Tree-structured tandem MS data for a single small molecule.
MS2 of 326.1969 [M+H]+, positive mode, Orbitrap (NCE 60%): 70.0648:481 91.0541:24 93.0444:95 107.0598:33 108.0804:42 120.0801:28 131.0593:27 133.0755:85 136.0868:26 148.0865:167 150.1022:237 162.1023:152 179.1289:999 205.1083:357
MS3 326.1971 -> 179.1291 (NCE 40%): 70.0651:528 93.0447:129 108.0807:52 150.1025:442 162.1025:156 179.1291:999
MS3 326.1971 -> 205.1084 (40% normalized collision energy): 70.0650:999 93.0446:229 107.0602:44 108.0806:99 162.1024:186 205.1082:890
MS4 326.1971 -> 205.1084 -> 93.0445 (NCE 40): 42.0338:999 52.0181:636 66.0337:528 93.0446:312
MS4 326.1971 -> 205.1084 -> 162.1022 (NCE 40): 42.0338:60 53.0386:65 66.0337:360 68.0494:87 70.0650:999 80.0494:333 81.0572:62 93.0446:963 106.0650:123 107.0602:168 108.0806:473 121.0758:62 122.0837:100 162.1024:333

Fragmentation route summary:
C18H24N5O+ -(C9H9NO)-> C9H15N4+
C18H24N5O+ -(C8H11N)-> C10H13N4O+ -(C5H8N2O)-> C5H5N2+
C18H24N5O+ -(C8H11N)-> C10H13N4O+ -(CHNO)-> C9H12N3+
{"formula": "C18H23N5O", "smiles": "Cc1ccc(NC(=O)NCc2nccc(N3CCCC3)n2)c(C)c1"}
